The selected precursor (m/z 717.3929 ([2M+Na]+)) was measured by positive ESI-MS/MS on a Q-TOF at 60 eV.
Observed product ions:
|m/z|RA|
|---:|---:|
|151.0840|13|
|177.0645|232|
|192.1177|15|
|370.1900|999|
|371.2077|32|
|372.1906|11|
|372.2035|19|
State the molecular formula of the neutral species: C19H26FN3O2. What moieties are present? amide, tertiary amine, benzene ring, pyrrolidine, aryl fluoride. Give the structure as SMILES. O=C(CN(CCc1ccc(F)cc1)C1CC1)NCC(=O)N1CCCC1.
